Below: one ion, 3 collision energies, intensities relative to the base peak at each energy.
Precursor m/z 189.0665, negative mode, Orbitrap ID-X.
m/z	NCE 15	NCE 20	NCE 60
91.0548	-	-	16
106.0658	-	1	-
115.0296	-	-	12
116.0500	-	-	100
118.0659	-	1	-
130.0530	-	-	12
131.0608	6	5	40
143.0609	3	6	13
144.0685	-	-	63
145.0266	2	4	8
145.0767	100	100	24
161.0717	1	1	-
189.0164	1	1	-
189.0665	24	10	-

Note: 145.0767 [C9H9N2-] is the top peak at low CE, replaced by 116.0500 [C8H6N-] once the energy is high.
- What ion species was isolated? [M-H]-
- Key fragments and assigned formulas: 145.0767 C9H9N2-; 144.0685 C9H8N2-; 143.0609 C9H7N2-; 131.0608 C8H7N2-; 130.0530 C8H6N2-; 116.0500 C8H6N-; 115.0296 C7H3N2-
- Which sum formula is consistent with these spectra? C10H10N2O2
- Inferred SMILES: c12ccc(C)cc1n(CC(=O)O)cn2
- Name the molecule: 2-(6-methyl-1H-1,3-benzodiazol-1-yl)acetic acid
